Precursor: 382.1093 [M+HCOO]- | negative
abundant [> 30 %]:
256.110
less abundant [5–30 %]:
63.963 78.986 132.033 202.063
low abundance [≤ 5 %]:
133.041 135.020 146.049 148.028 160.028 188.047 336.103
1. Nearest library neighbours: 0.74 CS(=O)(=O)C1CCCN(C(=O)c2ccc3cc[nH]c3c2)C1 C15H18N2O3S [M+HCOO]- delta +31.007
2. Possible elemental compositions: C12H18ClF2N5O2 (-1.8 ppm), C9H21F2N3O6S (-2.4 ppm), C15H16F5NO2 (+2.9 ppm), C15H19N3O4S (+4.4 ppm); 33 CHNOPSFCl formulas within 5 ppm
3. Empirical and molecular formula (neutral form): C15H19N3O4S
4. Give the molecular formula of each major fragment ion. 256.110 C14H14N3O2-, 132.033 C7H4N2O-, 78.986 CH3O2S-
5. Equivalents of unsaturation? 8
6. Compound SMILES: CS(=O)(=O)C1CCCN(C(=O)c2ccc3[nH]c(=O)[nH]c3c2)CC1
7. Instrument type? Orbitrap ID-X
8. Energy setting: 60% (normalized)
